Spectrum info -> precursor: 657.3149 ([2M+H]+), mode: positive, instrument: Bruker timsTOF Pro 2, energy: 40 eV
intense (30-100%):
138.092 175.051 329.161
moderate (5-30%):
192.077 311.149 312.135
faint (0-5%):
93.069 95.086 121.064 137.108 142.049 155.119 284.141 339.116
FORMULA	C17H20N4O3
FRAGMENTS	329.161 C17H21N4O3+; 175.051 C9H7N2O2+; 138.092 C8H12NO+
SMILES	COc1cccc2c(C(=O)NC3CCC(=O)NC3C3CC3)n[nH]c12
